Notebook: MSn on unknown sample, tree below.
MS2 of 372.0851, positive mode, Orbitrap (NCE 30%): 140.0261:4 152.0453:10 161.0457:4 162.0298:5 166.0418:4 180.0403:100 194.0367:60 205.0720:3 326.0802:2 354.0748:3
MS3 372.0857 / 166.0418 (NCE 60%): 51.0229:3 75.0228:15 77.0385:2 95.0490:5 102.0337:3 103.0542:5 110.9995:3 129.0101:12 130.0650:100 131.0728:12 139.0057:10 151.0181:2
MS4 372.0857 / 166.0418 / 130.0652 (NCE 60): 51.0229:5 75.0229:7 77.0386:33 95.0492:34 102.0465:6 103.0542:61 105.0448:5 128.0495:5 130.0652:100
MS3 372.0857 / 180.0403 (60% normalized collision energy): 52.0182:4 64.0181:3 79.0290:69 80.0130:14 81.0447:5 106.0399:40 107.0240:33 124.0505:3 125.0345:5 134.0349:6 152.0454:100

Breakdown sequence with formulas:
C17H15ClN5O3+, minus C8H6N4O3 gives C9H9ClN+, minus ClH gives C9H8N+
{"adduct": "[M+H]+", "formula": "C17H14ClN5O3", "smiles": "O=C(NC1CCN(c2cccc(Cl)c2)C1=O)c1ccc2[nH]c(=O)[nH]c2n1", "name": "N-[1-(3-chlorophenyl)-2-oxopyrrolidin-3-yl]-2-oxo-1H,2H,3H-imidazo[4,5-b]pyridine-5-carboxamide"}
